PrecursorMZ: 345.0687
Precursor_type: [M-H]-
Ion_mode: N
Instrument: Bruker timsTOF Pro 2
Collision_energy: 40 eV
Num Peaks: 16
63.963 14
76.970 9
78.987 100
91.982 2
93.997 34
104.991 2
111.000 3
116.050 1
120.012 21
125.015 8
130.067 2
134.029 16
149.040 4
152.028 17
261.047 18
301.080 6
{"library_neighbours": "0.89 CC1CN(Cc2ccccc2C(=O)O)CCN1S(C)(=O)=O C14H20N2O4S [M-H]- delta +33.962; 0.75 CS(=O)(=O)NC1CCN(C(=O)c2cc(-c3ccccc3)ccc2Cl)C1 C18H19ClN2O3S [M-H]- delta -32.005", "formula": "C14H19ClN2O4S", "smiles": "CC1CN(Cc2c(Cl)cccc2C(=O)O)CCN1S(C)(=O)=O"}
